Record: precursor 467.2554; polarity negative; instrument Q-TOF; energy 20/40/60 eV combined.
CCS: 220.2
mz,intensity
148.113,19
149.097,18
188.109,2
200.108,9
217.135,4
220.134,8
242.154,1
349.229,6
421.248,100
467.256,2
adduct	[M+HCOO]-
neutral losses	CH2O2 (formic acid from the adduct) to 421.248
formula	C26H34N2O3
name	N-benzyl-1-{2-[3-methyl-4-(propan-2-yl)phenoxy]propanoyl}piperidine-4-carboxamide
smiles	Cc1cc(OC(C)C(=O)N2CCC(C(=O)NCc3ccccc3)CC2)ccc1C(C)C
